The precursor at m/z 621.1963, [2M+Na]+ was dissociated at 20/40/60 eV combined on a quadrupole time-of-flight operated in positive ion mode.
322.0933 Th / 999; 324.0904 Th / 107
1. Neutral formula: C13H18ClN3O3
